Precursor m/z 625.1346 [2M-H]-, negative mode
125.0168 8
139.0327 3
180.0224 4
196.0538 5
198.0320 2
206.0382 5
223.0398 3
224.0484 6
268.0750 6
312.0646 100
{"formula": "C14H16ClNO5", "fragments": "312.0646 C14H15ClNO5-; 268.0750 C13H15ClNO3-; 224.0484 C11H11ClNO2-; 196.0538 C10H11ClNO-; 125.0168 C7H6Cl-", "smiles": "O=C(O)CN(Cc1ccc(Cl)cc1)C(=O)C1COCCO1", "instrument": "Bruker timsTOF Pro 2", "collision_energy": "20/40/60 eV combined", "ccs": "242.1"}
